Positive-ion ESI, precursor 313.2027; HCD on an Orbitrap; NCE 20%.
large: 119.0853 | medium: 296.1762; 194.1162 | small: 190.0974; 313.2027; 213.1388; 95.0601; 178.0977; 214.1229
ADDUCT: [M+H]+
CANDIDATE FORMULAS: C18H24N4O (+1.3 ppm), C14H29FO6 (+1.9 ppm), C8H22F2N10O (+2.6 ppm), C10H28N6O3S (+3.4 ppm), C16H29N2O2P (-4.0 ppm); 10 CHNOPSFCl formulas within 5 ppm
FORMULA: C18H24N4O
FRAGMENTS: 296.1762 C18H22N3O+, 194.1162 C9H14N4O+, 190.0974 C10H12N3O+, 119.0853 C9H11+
NEUTRAL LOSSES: H3N (ammonia) to 296.1762
GROUPS: lactam, secondary amine, benzene ring, pyrazole
SMILES: CCc1cccc(CNC2CCC(=O)NC2c2cnn(C)c2)c1
NAME: rac-(5R,6S)-5-{[(3-ethylphenyl)methyl]amino}-6-(1-methyl-1H-pyrazol-4-yl)piperidin-2-one
